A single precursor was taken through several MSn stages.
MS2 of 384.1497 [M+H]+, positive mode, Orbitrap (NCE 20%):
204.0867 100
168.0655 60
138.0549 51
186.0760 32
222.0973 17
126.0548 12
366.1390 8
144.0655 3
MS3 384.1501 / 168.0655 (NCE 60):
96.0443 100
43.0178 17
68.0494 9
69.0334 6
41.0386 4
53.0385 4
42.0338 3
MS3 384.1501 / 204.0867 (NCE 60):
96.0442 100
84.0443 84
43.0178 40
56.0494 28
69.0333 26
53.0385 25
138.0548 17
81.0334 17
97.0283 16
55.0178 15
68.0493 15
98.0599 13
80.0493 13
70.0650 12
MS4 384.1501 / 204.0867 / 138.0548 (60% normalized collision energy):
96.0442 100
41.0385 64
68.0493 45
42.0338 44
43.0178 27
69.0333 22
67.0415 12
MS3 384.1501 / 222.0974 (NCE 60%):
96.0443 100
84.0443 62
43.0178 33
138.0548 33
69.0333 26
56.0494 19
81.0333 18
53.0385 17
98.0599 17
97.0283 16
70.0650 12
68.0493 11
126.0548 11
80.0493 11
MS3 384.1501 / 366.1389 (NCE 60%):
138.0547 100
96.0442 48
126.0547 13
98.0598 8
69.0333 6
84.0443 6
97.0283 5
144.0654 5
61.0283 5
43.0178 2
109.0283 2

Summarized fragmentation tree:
C14H26NO11+, minus C6H16O8 gives C8H10NO3+
C14H26NO11+, minus C6H12O6 gives C8H14NO5+, minus CH6O3 gives C7H8NO2+
C14H26NO11+, minus C6H10O5 gives C8H16NO6+
C14H26NO11+, minus H2O gives C14H24NO10+
{"formula": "C14H25NO11", "class": "Organic oxygen compounds > Organooxygen compounds", "smiles": "O(C1OC(CO)C(O)C(O)C1O)C1C(CO)OC(O)C(NC(C)=O)C1O", "name": "N-acetyllactosamine"}
